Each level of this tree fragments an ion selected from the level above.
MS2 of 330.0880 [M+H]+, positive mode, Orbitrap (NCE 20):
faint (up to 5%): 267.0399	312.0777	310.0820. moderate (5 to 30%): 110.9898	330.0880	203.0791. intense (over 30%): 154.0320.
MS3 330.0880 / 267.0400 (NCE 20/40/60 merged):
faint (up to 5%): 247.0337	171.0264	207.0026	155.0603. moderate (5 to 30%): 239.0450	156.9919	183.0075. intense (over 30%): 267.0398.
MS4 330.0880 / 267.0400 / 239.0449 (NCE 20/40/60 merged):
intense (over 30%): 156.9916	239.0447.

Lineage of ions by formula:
C14H15F3N3OS+, minus C2H6FN gives C12H9F2N2OS+, minus CO gives C11H9F2N2S+
Formula: C14H14F3N3OS. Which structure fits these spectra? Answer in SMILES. n1c(C(F)(F)F)cc(C2CC2)n1CCNC(=O)c1ccsc1.
